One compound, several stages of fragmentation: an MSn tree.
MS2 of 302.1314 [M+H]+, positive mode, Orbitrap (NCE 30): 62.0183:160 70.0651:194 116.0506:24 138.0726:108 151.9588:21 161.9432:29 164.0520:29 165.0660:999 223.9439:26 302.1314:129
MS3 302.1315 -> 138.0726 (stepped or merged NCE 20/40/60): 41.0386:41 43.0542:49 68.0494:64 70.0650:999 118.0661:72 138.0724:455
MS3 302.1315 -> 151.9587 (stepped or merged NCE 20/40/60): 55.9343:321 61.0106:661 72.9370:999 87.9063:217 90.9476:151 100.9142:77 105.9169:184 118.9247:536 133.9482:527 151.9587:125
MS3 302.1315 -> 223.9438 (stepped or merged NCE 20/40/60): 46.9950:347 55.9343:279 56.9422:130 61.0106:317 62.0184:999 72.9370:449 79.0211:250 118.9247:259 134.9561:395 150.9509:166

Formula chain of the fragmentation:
C13H18F2N3O3+ -(C8H8N2O2)-> C5H10F2NO+
formula	C13H17F2N3O3
smiles	COc1ccc(C)nc1NC(=O)N1CCC(OC(F)F)C1
name	(3R)-3-(difluoromethoxy)-N-(3-methoxy-6-methylpyridin-2-yl)pyrrolidine-1-carboxamide
